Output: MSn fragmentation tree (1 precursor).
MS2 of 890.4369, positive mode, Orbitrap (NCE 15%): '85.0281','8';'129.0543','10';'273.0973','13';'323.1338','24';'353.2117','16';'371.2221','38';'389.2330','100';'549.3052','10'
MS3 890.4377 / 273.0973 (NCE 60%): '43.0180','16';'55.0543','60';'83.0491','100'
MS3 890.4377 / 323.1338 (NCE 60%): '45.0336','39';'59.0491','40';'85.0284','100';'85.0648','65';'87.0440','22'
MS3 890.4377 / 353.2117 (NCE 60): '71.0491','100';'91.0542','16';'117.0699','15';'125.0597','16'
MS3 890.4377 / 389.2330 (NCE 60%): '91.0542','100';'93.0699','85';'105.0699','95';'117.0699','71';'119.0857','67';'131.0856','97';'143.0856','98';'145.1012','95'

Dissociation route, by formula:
C42H68NO19+, minus C19H39NO16 gives C23H29O3+
C42H68NO19+, minus C19H35NO14 gives C23H33O5+
- Ionized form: [M+NH4]+
- Which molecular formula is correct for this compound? C42H64O19
- Can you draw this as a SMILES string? C1OC(=O)C=C1C1CCC2(O)C3CCC4CC(OC5OC(C)C(OC6OC(COC7OC(CO)C(O)C(O)C7O)C(O)C(O)C6O)C(OC)C5O)CCC4(C=O)C3CCC12C
- What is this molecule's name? Thevetin A
